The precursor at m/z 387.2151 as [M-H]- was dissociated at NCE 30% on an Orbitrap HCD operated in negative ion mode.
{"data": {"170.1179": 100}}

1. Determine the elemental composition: C19H28N6O3
2. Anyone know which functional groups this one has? carboxylic acid; urea; imidazole
3. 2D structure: CC(NC(=O)NC(c1nccn1C)c1nccn1C)C1CC(C(=O)O)C1(C)C
